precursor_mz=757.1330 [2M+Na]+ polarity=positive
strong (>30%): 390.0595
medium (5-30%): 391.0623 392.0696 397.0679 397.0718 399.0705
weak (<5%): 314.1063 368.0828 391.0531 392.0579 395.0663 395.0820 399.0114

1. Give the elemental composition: C14H16F3NO5S
2. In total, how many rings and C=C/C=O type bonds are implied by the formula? 6
3. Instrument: Bruker timsTOF Pro 2
4. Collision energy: 40 eV
5. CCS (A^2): 245.6
